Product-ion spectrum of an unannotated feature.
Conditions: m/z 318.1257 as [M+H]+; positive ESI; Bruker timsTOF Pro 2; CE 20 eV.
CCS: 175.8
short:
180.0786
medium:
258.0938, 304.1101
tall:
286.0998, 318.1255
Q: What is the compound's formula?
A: C16H16FN3O3
Q: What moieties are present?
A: ester, methoxy, benzene ring, morpholine, aryl fluoride
Q: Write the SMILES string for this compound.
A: COC(=O)c1ccc(N2CCOC(c3ccc(F)cc3)C2)nn1
